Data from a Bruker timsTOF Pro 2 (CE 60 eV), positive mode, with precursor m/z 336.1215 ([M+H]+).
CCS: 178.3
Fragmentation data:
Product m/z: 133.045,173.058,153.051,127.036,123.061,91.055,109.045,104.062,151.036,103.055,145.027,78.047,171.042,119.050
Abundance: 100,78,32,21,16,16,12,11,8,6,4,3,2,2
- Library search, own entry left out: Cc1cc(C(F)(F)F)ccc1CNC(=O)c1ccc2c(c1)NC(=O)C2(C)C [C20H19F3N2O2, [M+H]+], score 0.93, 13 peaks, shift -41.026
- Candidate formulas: C13H19F6NS (0.0 ppm), C12H24ClF2NO3S (+2.6 ppm), C18H16F3NO2 (+2.7 ppm), C13H17ClF3N5 (+5.3 ppm); 69 CHNOPSFCl formulas within 10 ppm
- Deduce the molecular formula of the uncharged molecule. C18H16F3NO2
- SMILES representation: c12ccccc1OCC2C(=O)NCc1ccc(C(F)(F)F)cc1C
